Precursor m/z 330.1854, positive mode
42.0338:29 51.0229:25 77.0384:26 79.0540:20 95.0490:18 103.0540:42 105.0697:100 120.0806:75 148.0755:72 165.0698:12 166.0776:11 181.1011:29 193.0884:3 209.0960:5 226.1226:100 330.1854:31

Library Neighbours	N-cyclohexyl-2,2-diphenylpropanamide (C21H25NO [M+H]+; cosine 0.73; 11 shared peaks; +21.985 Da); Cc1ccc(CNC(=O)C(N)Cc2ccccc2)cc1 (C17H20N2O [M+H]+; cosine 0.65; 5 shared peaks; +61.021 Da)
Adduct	[M+H]+
Candidate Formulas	C15H25ClFN5 (-0.4 ppm), C23H23NO (+0.5 ppm), C12H28FN3O4S (-1.0 ppm), C13H21F2N7O (+1.7 ppm), C12H26ClF2N5O (-3.9 ppm); 14 CHNOPSFCl formulas within 5 ppm
Formula	C23H23NO
Diagnostic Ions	77.0384 = phenyl
Smiles	CC(NC(=O)C(C)(c1ccccc1)c1ccccc1)c1ccccc1
Instrument	Orbitrap ID-X, MSn scans merged into one pseudo-MS2
Collision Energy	NCE 20/30/40/60 merged
